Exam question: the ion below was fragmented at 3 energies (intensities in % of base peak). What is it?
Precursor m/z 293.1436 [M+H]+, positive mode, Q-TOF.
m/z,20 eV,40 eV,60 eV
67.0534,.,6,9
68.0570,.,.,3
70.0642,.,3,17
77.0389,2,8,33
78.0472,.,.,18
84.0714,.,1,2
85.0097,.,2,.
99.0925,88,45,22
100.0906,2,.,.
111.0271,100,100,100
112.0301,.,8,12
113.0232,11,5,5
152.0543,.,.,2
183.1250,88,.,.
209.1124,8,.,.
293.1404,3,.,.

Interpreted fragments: 183.1250 C8H15N4O+, 111.0271 C6H7S+, 99.0925 C5H11N2+, 78.0472 C6H6+, 70.0642 C4H8N+. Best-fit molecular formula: C14H20N4OS. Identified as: 1-[(5-methyl-1,3,4-oxadiazol-2-yl)methyl]-4-[1-(thiophen-3-yl)ethyl]piperazine. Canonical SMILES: Cc1nnc(CN2CCN(C(C)c3ccsc3)CC2)o1.
